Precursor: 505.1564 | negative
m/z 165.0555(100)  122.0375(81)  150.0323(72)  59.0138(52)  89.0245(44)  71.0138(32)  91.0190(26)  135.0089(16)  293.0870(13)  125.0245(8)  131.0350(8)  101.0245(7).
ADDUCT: [M+HCOO]-
FORMULA: C20H28O12
FRAGMENTS: 293.0870 C11H17O9-, 165.0555 C9H9O3-, 150.0323 C8H6O3-, 122.0375 C7H6O2-, 91.0190 C6H3O-, 89.0245 C3H5O3-, 71.0138 C3H3O2-, 59.0138 C2H3O2-
RDBE: 7
GROUPS: ketone; alcohol; methoxy; glycoside; benzene ring
NAME: Paeonolide
SMILES: O(C)c1ccc(C(C)=O)c(OC2OC(COC3OCC(O)C(O)C3O)C(O)C(O)C2O)c1
INSTRUMENT: Orbitrap ID-X, MSn scans merged into one pseudo-MS2
COLLISION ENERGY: stepped or merged NCE 15/20/40/60
